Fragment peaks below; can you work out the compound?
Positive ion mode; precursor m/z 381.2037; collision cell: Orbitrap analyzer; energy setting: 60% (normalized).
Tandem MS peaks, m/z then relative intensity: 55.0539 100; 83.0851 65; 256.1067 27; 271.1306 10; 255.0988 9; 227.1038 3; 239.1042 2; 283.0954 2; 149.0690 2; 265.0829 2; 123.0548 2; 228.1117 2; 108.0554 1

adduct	[M+H]+
formula	C20H24N6O2
smiles	COc1ccc(Nc2ncnc3c2cnn3C)cc1NC(=O)C1CCCCC1
